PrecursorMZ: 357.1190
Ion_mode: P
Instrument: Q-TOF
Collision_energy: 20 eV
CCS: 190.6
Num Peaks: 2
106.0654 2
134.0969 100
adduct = [M+H]+
neutral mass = 356.1107
formula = C18H17FN4OS
fragments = 134.0969 C9H12N+
smiles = CCN(Cc1nnc(C(=O)Nc2ccc(F)cc2)s1)c1ccccc1
